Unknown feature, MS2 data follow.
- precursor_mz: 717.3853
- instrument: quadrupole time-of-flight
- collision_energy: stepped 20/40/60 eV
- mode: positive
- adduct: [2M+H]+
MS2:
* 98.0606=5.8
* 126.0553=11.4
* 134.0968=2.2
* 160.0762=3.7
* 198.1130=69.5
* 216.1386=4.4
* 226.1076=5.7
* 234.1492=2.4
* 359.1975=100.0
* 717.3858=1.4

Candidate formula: C20H26N2O4. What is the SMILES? CC(C)C(OC(=O)C1CCC(=O)NC1)C(=O)N1CCCc2ccccc21.
